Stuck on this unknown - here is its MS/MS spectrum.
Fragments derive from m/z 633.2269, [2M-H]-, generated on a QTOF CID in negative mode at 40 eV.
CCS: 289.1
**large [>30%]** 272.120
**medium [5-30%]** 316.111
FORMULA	C16H16FN3O3
SMILES	O=C(O)Cc1ccc(NC(=O)c2cnn3c2CCCC3)cc1F
